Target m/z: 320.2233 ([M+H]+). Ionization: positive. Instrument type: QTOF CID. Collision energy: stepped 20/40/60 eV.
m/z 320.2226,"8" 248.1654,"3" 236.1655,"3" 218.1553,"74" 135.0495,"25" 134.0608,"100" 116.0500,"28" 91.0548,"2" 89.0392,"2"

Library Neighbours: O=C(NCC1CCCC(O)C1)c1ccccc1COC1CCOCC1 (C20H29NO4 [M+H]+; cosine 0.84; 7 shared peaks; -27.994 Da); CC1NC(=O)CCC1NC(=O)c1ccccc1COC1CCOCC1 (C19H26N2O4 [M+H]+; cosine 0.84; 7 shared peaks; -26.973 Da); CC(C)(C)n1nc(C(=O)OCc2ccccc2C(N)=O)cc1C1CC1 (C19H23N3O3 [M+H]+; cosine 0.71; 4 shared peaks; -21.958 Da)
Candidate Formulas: C12H29N7OS (+1.9 ppm), C19H29NO3 (+4.0 ppm), C17H31F2NS (+4.7 ppm); 11 CHNOPSFCl formulas within 10 ppm
Formula: C19H29NO3
Fragments: 248.1654 C15H22NO2+, 218.1553 C14H20NO+, 134.0608 C8H8NO+, 116.0500 C8H6N+
Rdbe: 6
Smiles: CC(NC(=O)c1ccccc1COC1CCOCC1)C(C)(C)C
Name: N-(3,3-dimethylbutan-2-yl)-2-[(oxan-4-yloxy)methyl]benzamide
